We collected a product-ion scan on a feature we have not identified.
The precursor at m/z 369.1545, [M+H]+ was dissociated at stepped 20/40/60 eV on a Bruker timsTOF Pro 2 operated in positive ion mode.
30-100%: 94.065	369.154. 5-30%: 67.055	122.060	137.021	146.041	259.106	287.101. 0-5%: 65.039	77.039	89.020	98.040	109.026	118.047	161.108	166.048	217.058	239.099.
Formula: C17H19F3N4O2
Groups: amide, nitrile, pyrrolidine, trifluoromethyl
Smiles: CC1CC(C#N)(C(=O)N2CCC(c3nc(C4CC4)no3)(C(F)(F)F)C2)C1
